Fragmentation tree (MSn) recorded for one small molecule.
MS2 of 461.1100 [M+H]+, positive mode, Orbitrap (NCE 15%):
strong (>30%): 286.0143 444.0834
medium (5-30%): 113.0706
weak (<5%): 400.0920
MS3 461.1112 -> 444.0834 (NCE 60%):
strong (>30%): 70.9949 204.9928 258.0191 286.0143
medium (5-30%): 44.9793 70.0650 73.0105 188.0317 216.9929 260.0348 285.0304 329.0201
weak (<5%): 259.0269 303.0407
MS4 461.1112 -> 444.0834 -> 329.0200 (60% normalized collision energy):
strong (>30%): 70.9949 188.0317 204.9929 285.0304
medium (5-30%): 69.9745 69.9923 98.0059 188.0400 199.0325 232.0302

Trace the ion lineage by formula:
C18H20F3N4O5S+ -(H3N)-> C18H17F3N3O5S+ -(C5H9NO2)-> C13H8F3N2O3S+
{"formula": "C18H19F3N4O5S", "smiles": "c1(C)nc(-c2ccc(OC(F)(F)F)cc2)sc1C(=O)NC(CCCNC(N)=O)C(=O)O"}
